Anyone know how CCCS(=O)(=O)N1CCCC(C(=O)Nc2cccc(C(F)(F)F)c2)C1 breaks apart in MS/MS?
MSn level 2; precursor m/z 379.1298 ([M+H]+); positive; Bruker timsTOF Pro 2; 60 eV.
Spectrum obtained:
- S >30%: 84.0811
- M 5-30%: 82.0654	83.0728	136.0433
- W <5%: 67.0544	68.0499	112.0771	126.1283
